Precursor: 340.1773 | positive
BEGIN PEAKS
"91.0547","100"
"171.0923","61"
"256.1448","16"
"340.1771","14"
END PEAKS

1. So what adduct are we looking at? [M+H]+
2. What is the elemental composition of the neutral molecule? C18H21N5O2
3. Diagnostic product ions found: 91.0547 = benzyl/tropylium
4. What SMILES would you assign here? n1oc(C2COCCN2Cc2nccn2Cc2ccccc2)nc1C
5. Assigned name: 4-[(1-benzyl-1H-imidazol-2-yl)methyl]-3-(3-methyl-1,2,4-oxadiazol-5-yl)morpholine
6. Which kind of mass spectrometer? Bruker timsTOF Pro 2
7. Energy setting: stepped 20/40/60 eV
8. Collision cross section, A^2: 178.8
